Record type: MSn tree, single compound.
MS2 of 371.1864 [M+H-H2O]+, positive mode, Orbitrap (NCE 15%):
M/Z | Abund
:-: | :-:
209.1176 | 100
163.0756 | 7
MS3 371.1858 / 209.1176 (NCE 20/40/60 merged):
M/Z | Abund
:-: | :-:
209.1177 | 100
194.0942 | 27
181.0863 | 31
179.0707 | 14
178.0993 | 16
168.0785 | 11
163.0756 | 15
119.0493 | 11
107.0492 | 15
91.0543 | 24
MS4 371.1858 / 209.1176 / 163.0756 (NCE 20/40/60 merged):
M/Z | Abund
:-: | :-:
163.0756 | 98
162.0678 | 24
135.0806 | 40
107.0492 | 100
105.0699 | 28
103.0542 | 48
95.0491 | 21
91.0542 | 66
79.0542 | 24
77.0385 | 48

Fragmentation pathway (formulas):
C22H27O5+, minus C10H10O2 gives C12H17O3+, minus C2H6O gives C10H11O2+
{"formula": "C22H28O6", "class": "Phenylpropanoids and polyketides > Cinnamyl alcohols", "smiles": "COc1cc(C=CCO)ccc1OC(C)Cc1cc(OC)c(OC)c(OC)c1"}
